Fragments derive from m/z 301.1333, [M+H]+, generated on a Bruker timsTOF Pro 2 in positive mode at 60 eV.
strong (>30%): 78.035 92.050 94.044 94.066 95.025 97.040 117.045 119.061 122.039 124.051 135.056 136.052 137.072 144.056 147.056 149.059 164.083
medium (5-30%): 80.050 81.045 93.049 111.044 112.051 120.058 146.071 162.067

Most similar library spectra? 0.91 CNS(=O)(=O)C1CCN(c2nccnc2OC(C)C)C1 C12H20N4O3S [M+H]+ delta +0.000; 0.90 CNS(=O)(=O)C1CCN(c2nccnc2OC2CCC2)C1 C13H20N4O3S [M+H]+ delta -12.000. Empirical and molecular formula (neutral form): C12H20N4O3S. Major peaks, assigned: 164.083 C8H10N3O+, 147.056 C8H7N2O+, 136.052 C6H6N3O+, 135.056 C7H7N2O+, 124.051 C5H6N3O+, 119.061 C7H7N2+, 97.040 C4H5N2O+, 95.025 C4H3N2O+. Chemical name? N-methyl-1-(3-propoxypyrazin-2-yl)pyrrolidine-3-sulfonamide. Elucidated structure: CCCOc1nccnc1N1CCC(S(=O)(=O)NC)C1.
